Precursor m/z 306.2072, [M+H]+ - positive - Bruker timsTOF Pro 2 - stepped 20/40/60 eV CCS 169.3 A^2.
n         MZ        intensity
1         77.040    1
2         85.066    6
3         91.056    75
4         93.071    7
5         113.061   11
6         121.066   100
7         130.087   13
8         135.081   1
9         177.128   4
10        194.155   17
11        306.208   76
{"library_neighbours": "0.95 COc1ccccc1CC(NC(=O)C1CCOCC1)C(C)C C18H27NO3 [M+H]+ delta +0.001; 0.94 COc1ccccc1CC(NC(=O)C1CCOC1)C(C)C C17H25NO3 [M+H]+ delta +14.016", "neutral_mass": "305.1991", "candidate_formulas": "C18H27NO3 (+2.7 ppm), C16H29F2NS (+3.4 ppm), C12H28N5O2P (+6.1 ppm), C15H31NO3S (-8.3 ppm), C13H25F2N5O (-9.2 ppm); 10 CHNOPSFCl formulas within 10 ppm", "formula": "C18H27NO3", "fragments": "194.155 C12H20NO+; 177.128 C12H17O+; 130.087 C6H12NO2+; 121.066 C8H9O+; 113.061 C6H9O2+; 93.071 C7H9+; 91.056 C7H7+; 85.066 C5H9O+", "smiles": "COc1ccccc1CC(NC(=O)C1CCCOC1)C(C)C"}
